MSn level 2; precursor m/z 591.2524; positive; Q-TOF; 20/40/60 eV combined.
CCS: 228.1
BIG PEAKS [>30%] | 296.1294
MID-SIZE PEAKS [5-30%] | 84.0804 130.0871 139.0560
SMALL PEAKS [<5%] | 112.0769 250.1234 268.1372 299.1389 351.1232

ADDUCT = [2M+H]+
NEUTRAL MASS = 295.1220
FORMULA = C15H18FNO4
GROUPS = carboxylic acid, amide, methoxy, benzene ring, pyrrolidine, aryl fluoride
SMILES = c1(F)cc(CC(=O)N2CCC(C)(C(=O)O)C2)ccc1OC
